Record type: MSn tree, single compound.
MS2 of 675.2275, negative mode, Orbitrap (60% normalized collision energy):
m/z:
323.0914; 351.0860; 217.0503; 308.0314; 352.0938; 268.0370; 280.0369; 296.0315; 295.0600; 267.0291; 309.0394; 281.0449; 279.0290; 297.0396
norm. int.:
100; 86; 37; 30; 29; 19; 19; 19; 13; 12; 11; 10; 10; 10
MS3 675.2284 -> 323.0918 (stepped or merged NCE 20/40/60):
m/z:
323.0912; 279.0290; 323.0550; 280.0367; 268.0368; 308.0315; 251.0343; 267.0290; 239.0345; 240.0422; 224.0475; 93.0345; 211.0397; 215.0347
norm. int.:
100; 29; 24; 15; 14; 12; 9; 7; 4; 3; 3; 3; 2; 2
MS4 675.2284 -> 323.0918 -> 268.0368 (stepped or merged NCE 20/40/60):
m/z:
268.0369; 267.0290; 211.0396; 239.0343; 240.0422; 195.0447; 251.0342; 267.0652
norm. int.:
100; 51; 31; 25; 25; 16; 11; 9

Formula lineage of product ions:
C33H39O15- -(C14H24O10)-> C19H15O5- -(C4H7)-> C15H8O5-
{"adduct": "[M-H]-", "formula": "C33H40O15", "class": "Flavonoids / Flavonoid glycosides", "np_class": "Shikimates and Phenylpropanoids > Flavonoids > Flavonols", "smiles": "COc1ccc(-c2oc3c(CC=C(C)C)c(O)cc(O)c3c(=O)c2OC2OC(C)C(O)C(O)C2OC2OC(CO)C(O)C(O)C2O)cc1", "name": "Sagittatoside A", "main_family": "Berberidaceae"}
